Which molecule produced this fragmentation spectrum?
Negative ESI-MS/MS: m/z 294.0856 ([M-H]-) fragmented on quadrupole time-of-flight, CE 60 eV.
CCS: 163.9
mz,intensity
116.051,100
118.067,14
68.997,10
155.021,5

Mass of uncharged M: 295.0932
Precursor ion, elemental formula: C14H11F3N3O-
Main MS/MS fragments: 118.067 C8H8N-, 116.051 C8H6N-, 68.997 CF3-
Fragment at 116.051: C8H6N-
From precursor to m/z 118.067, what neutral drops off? C6H3F3N2O
Formula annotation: C14H12F3N3O
RDBE: 9
Present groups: amide; benzene ring; pyrazole; trifluoromethyl
Structural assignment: O=C(Cn1ccc(C(F)(F)F)n1)N1CCc2ccccc21
